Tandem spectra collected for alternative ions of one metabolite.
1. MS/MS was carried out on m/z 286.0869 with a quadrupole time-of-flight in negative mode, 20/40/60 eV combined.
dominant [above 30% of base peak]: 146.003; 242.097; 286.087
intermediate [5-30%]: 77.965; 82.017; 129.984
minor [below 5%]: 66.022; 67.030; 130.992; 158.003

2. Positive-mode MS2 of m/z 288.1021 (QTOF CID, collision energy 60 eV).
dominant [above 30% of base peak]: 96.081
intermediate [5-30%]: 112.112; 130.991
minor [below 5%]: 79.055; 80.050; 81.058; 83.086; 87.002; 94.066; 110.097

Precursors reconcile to 287.0942 from 286.0869 as [M-H]-, 287.0948 from 288.1021 as [M+H]+.
- Formula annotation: C11H17N3O4S
- Top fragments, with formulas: from the [M+H]+ precursor, 130.991 C3H3N2O2S+; 112.112 C7H14N+; 110.097 C7H12N+; 96.081 C6H10N+; 81.058 C5H7N+
- Proposed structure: CC(C)C1(C(=O)O)CCN(S(=O)(=O)c2c[nH]cn2)C1
- Name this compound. 1-(1H-imidazole-4-sulfonyl)-3-(propan-2-yl)pyrrolidine-3-carboxylic acid
